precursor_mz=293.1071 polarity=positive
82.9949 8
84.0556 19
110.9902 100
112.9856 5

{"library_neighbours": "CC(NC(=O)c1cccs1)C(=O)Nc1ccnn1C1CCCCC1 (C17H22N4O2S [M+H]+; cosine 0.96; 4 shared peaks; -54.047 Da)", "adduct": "[M+H]+", "neutral_mass": "292.0994", "candidate_formulas": "C7H15F3N4O5 (+1.3 ppm), C13H16N4O2S (+1.5 ppm), C6H19ClFN6O2P (+6.4 ppm), C15H17ClN2O2 (+6.7 ppm), C6H16F3N6O2P (-9.0 ppm); 40 CHNOPSFCl formulas within 10 ppm", "formula": "C13H16N4O2S", "groups": "amide, thiophene, pyrazole", "smiles": "CC(C)n1nccc1NC(=O)CNC(=O)c1cccs1", "instrument": "Bruker timsTOF Pro 2", "collision_energy": "60 eV", "ccs": "165.9"}
